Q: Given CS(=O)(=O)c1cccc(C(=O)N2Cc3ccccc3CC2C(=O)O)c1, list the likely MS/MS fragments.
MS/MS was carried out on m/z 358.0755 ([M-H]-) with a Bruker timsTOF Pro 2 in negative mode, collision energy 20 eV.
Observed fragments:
155.0169   7, 158.0610   4, 312.0693   6, 314.0863   100, 358.0751   39
Collision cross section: 181.3
